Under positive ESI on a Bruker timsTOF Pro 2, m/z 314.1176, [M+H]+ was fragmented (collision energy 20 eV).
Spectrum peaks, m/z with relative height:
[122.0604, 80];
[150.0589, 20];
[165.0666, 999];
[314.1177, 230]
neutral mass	313.1096
candidate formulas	C13H19N3O4S (+2.2 ppm), C8H20ClN7O2S (+5.0 ppm), C10H21Cl2N5O2 (+9.9 ppm); 45 CHNOPSFCl formulas within 10 ppm
formula	C13H19N3O4S
smiles	COc1cccc(CNC(=O)N2CCCS(=O)(=O)CC2)n1
